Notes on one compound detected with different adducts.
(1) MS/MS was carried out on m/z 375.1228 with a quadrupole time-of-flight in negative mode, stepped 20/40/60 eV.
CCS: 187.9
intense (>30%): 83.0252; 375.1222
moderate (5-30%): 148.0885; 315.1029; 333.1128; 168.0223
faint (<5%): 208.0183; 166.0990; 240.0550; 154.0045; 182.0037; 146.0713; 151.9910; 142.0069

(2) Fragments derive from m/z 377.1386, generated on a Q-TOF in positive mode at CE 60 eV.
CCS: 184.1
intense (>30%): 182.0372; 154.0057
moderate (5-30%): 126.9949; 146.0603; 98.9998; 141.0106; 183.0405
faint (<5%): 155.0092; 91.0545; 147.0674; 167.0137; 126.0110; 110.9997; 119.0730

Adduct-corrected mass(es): 376.1301 from 375.1228 as [M-H]-; 376.1313 from 377.1386 as [M+H]+.
1. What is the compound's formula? C18H21ClN4O3
2. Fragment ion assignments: from the [M+H]+ precursor, 182.0372 C9H9ClNO+, 154.0057 C7H5ClNO+, 146.0603 C9H8NO+, 126.9949 C6H4ClO+, 98.9998 C5H4Cl+
3. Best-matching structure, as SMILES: O1CCN(CC(=O)NC2(c3noc(C)n3)CCCC2)c2cc(Cl)ccc21
